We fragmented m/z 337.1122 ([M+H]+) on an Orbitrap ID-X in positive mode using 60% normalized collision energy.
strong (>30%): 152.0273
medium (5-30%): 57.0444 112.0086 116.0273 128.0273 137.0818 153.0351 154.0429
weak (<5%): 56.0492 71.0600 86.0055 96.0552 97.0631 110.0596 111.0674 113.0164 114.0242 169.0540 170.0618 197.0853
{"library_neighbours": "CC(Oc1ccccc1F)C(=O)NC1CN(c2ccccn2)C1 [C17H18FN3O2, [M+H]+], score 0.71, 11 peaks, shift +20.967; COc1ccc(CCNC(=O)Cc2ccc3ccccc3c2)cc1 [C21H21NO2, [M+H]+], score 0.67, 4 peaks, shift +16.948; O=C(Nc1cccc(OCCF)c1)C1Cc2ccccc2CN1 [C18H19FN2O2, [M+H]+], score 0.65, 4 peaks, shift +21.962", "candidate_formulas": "C12H21ClF4N2S (-0.3 ppm), C15H17FN4O2S (-2.1 ppm), C16H23Cl2FO2 (-2.9 ppm); 40 CHNOPSFCl formulas within 5 ppm", "formula": "C15H17FN4O2S", "fragments": "154.0429 C6H8N3S+; 152.0273 C6H6N3S+; 112.0086 C4H4N2S+", "smiles": "Cc1nnc(N2CC(NC(=O)C(C)Oc3ccccc3F)C2)s1"}
